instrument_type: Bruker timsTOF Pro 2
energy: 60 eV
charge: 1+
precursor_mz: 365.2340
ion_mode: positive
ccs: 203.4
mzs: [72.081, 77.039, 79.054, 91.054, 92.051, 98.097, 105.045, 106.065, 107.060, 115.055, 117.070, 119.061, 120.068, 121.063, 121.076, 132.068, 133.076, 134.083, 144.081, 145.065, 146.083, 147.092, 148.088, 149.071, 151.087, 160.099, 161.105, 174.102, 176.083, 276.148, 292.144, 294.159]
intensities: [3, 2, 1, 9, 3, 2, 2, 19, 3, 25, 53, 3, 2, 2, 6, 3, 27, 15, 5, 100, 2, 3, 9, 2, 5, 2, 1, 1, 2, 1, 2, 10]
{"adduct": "[M+H]+", "neutral_mass": "364.2263", "formula": "C22H28N4O", "name": "N-{[6-(4-ethylpiperazin-1-yl)pyridin-3-yl]methyl}-2,3-dihydro-1H-indene-5-carboxamide", "smiles": "c1nc(N2CCN(CC)CC2)ccc1CNC(=O)c1ccc2c(c1)CCC2"}
